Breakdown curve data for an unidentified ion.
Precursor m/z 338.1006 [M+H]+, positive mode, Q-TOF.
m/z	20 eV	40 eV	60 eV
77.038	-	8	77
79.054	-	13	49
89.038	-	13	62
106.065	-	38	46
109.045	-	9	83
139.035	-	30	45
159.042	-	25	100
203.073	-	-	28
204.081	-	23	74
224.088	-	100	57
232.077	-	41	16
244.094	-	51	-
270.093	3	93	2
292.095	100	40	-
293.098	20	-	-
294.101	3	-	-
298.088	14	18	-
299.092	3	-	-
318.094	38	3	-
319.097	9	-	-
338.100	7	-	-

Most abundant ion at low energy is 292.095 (C16H13F3NO+); at high energy it is 159.042 (C8H6F3+).
1. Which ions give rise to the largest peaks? 318.094 C17H14F2NO3+; 298.088 C17H13FNO3+; 292.095 C16H13F3NO+; 204.081 C15H10N+; 203.073 C15H9N+; 159.042 C8H6F3+; 139.035 C8H5F2+; 109.045 C7H6F+
2. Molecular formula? C17H14F3NO3
3. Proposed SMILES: O=C(O)Cc1cccc(NC(=O)Cc2ccccc2C(F)(F)F)c1
